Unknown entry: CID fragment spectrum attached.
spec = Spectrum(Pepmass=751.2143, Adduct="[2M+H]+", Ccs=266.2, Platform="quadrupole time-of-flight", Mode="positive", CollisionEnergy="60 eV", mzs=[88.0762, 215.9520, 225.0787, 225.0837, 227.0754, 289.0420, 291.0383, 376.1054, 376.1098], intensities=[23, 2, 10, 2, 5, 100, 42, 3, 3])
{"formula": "C15H22ClN3O4S", "smiles": "O=C(c1ccc(NS(=O)(=O)N2CC(OC)C2)cc1Cl)N(CC)CC"}
